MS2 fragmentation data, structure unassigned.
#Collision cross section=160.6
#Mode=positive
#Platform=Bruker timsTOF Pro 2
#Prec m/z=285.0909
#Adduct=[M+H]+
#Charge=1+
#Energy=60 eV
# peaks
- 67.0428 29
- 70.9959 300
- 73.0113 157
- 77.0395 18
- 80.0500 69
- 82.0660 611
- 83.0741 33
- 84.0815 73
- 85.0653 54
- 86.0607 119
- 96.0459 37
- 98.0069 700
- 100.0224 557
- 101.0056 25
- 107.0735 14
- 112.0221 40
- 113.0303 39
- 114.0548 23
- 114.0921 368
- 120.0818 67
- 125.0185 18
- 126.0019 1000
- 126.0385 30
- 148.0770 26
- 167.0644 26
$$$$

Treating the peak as [M+H]+ leaves a neutral of 285.0909 - 1.0073 = 284.0836 Da.
There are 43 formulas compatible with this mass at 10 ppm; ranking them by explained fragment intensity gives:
C12H16N2O4S +1.9 ppm, 100%
C10H13FN6OS -6.8 ppm, 100%
C12H17ClN4S -9.2 ppm, 96%
Result: C12H16N2O4S (+1.9 ppm, RDBE 6). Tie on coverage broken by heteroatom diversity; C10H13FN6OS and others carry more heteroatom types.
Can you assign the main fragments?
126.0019 C5H4NOS+, loss of C7H13NO3
114.0921 C6H12NO+, loss of C6H5NO3S
100.0224 C4H6NS+, loss of C8H11NO4
98.0069 C4H4NS+, loss of C8H13NO4
86.0607 C4H8NO+, loss of C8H9NO3S
85.0653 C5H9O+, loss of C7H8N2O3S
84.0815 C5H10N+, loss of C7H7NO4S
82.0660 C5H8N+, loss of C7H9NO4S
80.0500 C5H6N+, loss of C7H11NO4S
For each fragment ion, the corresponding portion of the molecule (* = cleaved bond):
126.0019 *C(=O)c1scnc1C
114.0921 *N1CCCC1(*)COC
100.0224 *c1scnc1C
98.0069 *c1scnc1C
Answer: C12H16N2O4S, COCC1(C(=O)O)CCCN1C(=O)c1scnc1C
